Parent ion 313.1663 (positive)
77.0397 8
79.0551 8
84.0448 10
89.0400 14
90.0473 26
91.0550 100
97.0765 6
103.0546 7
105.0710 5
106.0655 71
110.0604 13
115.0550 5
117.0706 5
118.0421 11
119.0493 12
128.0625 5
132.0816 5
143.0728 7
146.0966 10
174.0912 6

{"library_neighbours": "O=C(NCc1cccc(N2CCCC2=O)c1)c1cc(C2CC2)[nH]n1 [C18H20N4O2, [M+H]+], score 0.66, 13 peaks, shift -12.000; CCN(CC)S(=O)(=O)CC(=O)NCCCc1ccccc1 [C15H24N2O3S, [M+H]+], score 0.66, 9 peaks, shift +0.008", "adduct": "[M+H]+", "neutral_mass": "312.1586", "formula": "C17H20N4O2", "precursor_ion": "C17H21N4O2+", "groups": "amide, lactam, benzene ring, imidazole", "smiles": "CC1NC(=O)CCC1NC(=O)c1ccc(Cn2ccnc2)cc1", "instrument": "Bruker timsTOF Pro 2", "collision_energy": "60 eV", "ccs": "202.8"}
